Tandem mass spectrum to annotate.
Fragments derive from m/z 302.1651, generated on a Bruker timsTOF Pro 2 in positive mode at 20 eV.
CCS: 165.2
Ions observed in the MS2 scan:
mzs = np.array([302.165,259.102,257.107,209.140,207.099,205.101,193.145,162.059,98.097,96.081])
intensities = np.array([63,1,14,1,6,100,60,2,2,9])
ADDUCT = [M+H]+
NEUTRAL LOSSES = C2H7N (dimethylamine or ethylamine) to 257.107
FORMULA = C12H23N5O2S
SMILES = CCn1ncnc1CN1CCCC(S(=O)(=O)N(C)C)C1
